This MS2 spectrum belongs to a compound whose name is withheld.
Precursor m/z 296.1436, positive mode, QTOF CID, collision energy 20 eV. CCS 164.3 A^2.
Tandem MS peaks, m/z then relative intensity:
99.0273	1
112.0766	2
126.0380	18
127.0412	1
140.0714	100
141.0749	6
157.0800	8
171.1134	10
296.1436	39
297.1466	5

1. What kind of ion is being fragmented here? [M+H]+
2. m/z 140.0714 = C7H10NO2+
3. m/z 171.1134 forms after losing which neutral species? C6H7NS
4. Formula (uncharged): C14H21N3O2S
5. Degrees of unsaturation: 6
6. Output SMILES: CCc1cnc(CN(C)C(=O)C2CCN(C)C(=O)C2)s1
7. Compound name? N-[(5-ethyl-1,3-thiazol-2-yl)methyl]-N,1-dimethyl-2-oxopiperidine-4-carboxamide
